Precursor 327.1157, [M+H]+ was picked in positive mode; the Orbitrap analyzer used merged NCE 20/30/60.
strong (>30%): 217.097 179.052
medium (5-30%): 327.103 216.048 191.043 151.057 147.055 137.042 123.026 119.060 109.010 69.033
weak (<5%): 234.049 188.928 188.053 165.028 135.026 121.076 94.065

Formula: C18H18N2O2S
Smiles: O=C1CN(C(=O)CCCSc2ccccc2)c2ccccc2N1
